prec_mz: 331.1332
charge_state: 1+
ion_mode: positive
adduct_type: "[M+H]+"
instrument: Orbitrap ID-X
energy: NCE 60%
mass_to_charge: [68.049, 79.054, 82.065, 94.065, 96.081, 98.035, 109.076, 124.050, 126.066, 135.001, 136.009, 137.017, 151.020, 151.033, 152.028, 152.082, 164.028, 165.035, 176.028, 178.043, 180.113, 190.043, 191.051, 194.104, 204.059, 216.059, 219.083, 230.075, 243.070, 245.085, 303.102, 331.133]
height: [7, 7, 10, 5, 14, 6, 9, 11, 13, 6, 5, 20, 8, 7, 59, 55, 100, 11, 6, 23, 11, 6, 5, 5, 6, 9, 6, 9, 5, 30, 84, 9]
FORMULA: C15H18N6OS
SMILES: CCn1c(C2CCN(c3ncnc4ccsc34)CC2)n[nH]c1=O
